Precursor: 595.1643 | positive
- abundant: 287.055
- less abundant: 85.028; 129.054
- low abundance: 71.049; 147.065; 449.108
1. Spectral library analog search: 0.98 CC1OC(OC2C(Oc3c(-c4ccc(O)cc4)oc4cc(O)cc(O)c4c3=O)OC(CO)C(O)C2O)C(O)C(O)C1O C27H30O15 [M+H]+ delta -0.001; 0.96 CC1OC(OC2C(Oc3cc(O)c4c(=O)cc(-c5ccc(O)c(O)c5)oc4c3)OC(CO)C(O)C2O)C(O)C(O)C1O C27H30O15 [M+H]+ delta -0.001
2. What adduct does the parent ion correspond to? [M+H]+
3. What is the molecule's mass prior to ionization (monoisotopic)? 594.1585
4. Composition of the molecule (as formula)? C27H30O15
5. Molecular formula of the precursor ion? C27H31O15+
6. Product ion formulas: 287.055 C15H11O6+, 129.054 C6H9O3+, 85.028 C4H5O2+
7. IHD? 13
8. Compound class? Flavonoid glycosides
9. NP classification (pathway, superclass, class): Shikimates and Phenylpropanoids; Flavonoids
10. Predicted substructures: phenol; alcohol; glycoside; benzene ring
11. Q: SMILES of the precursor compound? O1C(C)C(O)C(O)C(O)C1OCC1OC(Oc2c(-c3ccc(O)cc3)oc3cc(O)cc(O)c3c2=O)C(O)C(O)C1O
12. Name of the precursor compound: Kaempferol 3-robinobioside
13. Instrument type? Orbitrap ID-X
14. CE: 20% (normalized)
